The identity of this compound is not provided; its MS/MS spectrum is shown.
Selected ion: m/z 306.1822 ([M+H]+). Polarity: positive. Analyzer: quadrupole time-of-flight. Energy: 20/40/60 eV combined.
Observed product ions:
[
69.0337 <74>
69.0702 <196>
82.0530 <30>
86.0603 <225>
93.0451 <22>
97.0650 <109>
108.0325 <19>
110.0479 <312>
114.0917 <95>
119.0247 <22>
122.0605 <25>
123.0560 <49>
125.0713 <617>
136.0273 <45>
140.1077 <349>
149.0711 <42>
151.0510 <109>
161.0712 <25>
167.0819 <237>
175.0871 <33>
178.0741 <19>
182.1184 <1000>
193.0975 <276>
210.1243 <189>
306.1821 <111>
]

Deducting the [M+H]+ adduct from the precursor gives 306.1822 - 1.0073 = 305.1749 Da.
17 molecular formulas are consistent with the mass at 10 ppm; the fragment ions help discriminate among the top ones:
C16H23N3O3 +3.2 ppm, 100%
C10H24N7O2P +6.6 ppm, 88%
C9H20FN9O2 +8.3 ppm, 95%
On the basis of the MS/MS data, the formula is C16H23N3O3 (+3.2 ppm; 7 rings and double bonds).
Product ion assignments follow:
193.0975 C10H13N2O2+, loss of C6H11NO
182.1184 C10H16NO2+, loss of C6H8N2O
140.1077 C8H14NO+, loss of C8H10N2O2
125.0713 C6H9N2O+, loss of C10H15NO2
110.0479 C5H6N2O+, loss of C11H18NO2
Which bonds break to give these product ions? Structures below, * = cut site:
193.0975 *C(C)CC(=O)Nc1ccc(OC)nc1
182.1184 *C(=O)CC(C)NC(=O)C1CCCC1
140.1077 *C(C)NC(=O)C1CCCC1
125.0713 *Nc1ccc(OC)nc1
Best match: COc1ccc(NC(=O)CC(C)NC(=O)C2CCCC2)cn1 [C16H23N3O3]
A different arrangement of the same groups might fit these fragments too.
